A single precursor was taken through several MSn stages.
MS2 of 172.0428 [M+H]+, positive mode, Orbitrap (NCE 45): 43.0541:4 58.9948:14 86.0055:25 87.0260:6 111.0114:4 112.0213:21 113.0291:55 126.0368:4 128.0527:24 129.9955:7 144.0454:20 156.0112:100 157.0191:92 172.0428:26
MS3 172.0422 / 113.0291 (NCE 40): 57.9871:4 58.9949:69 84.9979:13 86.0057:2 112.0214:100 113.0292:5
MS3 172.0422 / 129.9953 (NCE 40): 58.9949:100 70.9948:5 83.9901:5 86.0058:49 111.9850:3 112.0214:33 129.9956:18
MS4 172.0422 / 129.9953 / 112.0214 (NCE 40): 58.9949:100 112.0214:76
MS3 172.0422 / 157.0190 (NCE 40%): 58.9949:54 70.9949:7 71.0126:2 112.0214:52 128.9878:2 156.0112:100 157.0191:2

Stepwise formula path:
C7H10NO2S+, minus C2H3O2 gives C5H7NS+
C7H10NO2S+, minus C3H6 gives C4H4NO2S+
C7H10NO2S+, minus CH3 gives C6H7NO2S+
{"formula": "C7H9NO2S", "smiles": "CC(C)c1ncc(C(=O)O)s1"}
